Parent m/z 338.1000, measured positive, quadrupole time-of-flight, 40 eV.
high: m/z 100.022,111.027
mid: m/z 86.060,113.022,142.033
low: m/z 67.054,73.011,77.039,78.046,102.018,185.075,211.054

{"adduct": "[M+H]+", "formula": "C15H19N3O2S2", "groups": "urea; morpholine; thiophene; thiazole", "smiles": "Cc1csc(C2COCCN2C(=O)NCc2ccc(C)s2)n1"}
